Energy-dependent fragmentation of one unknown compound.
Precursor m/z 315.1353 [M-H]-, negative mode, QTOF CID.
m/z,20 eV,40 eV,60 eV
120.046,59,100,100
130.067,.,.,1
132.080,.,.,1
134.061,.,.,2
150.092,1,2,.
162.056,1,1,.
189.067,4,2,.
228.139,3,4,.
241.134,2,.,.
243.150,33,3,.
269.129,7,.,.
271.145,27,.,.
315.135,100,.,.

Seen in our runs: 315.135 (C17H19N2O4-) tops the low-energy scan, 120.046 (C7H6NO-) tops the high-energy scan.
Formula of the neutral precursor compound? C17H20N2O4
Please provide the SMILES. NC(=O)c1ccc(C(=O)N2C(C(=O)O)CC3CCCCC32)cc1
Record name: 1-(4-carbamoylbenzoyl)-octahydro-1H-indole-2-carboxylic acid
